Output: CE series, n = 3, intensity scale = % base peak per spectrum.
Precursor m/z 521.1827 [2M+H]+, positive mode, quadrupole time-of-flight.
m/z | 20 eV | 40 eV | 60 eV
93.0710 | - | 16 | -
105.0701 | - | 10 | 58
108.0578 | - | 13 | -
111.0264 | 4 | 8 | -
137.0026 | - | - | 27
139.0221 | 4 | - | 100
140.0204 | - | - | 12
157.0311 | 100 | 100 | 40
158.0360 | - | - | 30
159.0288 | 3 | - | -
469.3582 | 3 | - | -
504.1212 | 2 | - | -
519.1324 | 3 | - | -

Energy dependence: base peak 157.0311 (C7H9O2S+) at low CE -> 139.0221 (C7H7OS+) at high CE.
FRAGMENTS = 157.0311 C7H9O2S+, 139.0221 C7H7OS+, 105.0701 C8H9+, 93.0710 C7H9+
FORMULA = C15H16O2S
SMILES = Cc1ccccc1S(=O)(=O)C(C)c1ccccc1
